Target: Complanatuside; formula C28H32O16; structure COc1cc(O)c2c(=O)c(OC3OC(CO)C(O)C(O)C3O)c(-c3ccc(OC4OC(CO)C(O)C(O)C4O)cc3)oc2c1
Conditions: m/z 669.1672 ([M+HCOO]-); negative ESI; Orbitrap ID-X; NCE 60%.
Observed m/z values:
283.0238 / 100, 271.0602 / 76 C15H11O5-, 299.0550 / 68 C16H11O6-, 165.0189 / 52, 284.0317 / 48, 298.0471 / 48 C16H10O6-, 255.0290 / 19, 240.0421 / 13
